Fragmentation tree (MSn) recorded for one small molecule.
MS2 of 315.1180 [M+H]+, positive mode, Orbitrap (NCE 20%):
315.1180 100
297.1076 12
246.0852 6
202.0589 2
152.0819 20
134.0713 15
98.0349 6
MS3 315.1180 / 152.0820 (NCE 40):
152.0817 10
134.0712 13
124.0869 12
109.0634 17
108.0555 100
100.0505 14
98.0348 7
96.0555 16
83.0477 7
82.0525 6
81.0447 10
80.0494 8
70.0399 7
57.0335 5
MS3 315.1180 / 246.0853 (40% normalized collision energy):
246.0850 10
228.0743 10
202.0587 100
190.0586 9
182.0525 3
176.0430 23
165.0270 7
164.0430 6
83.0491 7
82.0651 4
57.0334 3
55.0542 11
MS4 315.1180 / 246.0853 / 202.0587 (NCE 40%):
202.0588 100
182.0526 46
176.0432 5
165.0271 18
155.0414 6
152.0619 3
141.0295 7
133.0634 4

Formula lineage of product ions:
C12H14F3N6O+, minus C5H4F3N3 gives C7H10N3O+
C12H14F3N6O+, minus C2H3N3 gives C10H11F3N3O+, minus C2H4O gives C8H7F3N3+
{"formula": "C12H13F3N6O", "smiles": "N(CC1CCC(c2ncn[nH]2)O1)c1nccc(C(F)(F)F)n1"}
